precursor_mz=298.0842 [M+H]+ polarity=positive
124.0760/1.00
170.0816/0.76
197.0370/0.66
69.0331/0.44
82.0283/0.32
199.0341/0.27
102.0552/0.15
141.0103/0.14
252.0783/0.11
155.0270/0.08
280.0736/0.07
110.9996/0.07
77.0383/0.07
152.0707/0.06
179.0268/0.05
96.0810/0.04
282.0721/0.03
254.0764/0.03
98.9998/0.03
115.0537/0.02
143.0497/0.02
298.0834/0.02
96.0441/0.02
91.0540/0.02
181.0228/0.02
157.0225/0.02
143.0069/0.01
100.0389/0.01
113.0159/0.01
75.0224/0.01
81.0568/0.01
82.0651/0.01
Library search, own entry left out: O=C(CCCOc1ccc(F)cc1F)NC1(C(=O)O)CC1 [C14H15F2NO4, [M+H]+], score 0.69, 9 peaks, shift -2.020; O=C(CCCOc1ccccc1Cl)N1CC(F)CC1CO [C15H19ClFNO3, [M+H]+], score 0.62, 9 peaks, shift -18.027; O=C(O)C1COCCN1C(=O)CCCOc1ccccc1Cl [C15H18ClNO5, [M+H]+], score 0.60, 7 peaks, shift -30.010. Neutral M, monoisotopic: 297.0768. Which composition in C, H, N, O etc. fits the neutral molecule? C14H16ClNO4. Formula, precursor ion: C14H17ClNO4+. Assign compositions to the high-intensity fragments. 197.0370 C10H10ClO2+; 170.0816 C8H12NO3+; 124.0760 C7H10NO+. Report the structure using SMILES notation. c1ccc(Cl)c(OCCCC(=O)NC2(C(=O)O)CC2)c1. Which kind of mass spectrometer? Bruker timsTOF Pro 2. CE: 20/40/60 eV combined. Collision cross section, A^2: 165.4.
